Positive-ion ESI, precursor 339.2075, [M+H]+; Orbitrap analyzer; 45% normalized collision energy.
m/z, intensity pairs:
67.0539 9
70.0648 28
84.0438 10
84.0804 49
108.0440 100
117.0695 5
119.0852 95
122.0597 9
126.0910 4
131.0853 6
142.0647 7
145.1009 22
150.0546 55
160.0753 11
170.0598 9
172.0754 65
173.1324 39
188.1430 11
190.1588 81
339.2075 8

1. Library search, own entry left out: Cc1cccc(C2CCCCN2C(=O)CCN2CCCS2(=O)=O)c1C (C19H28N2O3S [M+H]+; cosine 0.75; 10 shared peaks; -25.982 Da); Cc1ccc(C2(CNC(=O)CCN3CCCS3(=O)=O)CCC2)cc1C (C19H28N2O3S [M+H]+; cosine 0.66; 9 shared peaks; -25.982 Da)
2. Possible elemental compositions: C14H26N8S (+0.3 ppm), C21H26N2O2 (+2.4 ppm), C20H31ClO2 (-3.1 ppm), C15H28F2N2O4 (-4.4 ppm); 15 CHNOPSFCl formulas within 5 ppm
3. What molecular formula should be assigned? C21H26N2O2
4. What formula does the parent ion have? C21H27N2O2+
5. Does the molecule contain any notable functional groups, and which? amide; benzene ring; pyridine; piperidine
6. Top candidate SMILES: [nH]1cc(CCC(=O)N2CCCC(c3ccc(CC)cc3)C2)ccc1=O
